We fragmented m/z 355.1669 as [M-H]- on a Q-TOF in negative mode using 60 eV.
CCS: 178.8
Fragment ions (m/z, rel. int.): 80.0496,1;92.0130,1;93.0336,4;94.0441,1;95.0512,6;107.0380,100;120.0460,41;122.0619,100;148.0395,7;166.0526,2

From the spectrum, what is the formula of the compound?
C20H24N2O4
Identity:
{[2-(2,4,6-trimethylphenyl)ethyl]carbamoyl}methyl 6-methyl-2-oxo-1,2-dihydropyridine-3-carboxylate
2D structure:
Cc1cc(C)c(CCNC(=O)COC(=O)c2ccc(C)[nH]c2=O)c(C)c1
